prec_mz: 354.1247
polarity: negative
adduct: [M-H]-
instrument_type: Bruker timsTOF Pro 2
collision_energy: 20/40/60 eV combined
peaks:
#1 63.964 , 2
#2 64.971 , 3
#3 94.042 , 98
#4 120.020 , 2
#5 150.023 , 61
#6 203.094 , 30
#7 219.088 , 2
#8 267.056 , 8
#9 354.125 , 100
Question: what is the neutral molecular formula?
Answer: C14H21N5O4S
Question: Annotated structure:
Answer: O=C(Nc1ccnnc1)N1CCCC(S(=O)(=O)N2CCOCC2)C1
